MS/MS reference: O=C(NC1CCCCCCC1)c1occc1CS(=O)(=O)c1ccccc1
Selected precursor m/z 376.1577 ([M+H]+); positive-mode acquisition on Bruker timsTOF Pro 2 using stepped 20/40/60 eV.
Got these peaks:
strong (>30%): 124.040 [C6H6NO2+] 125.006 [C6H5OS+] 249.022 [C12H9O4S+] 266.049 [C12H12NO4S+] 376.158 [C20H26NO4S+]
medium (5-30%): 69.070 [C5H9+] 81.034 [C5H5O+] 96.045 [C5H6NO+] 97.011 [C5H5S+] 129.070 157.066 185.061 234.149 [C14H20NO2+]
weak (<5%): 140.035 223.043 [C11H11O3S+] 268.046
CCS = 194.6
